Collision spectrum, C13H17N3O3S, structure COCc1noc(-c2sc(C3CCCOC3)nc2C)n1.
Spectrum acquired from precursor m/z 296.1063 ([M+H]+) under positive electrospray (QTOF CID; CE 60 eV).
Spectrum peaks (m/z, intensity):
- +++ above 30% of base peak: 70.996, 83.025, 111.027, 112.022, 124.023, 138.038, 140.017, 150.038, 152.020
- ++ 5-30%: 77.039, 85.011, 111.014, 136.022, 139.010, 152.054, 175.033
